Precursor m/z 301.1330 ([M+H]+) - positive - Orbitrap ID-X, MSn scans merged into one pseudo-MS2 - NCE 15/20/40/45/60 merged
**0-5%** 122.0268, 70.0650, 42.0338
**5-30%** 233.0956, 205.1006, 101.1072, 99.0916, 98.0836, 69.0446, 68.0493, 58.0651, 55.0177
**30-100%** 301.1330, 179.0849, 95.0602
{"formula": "C12H20N4O3S", "groups": "amide, sulfonamide, pyrazole", "smiles": "CC(C(=O)N1CCCN(S(C)(=O)=O)CC1)n1cccn1"}
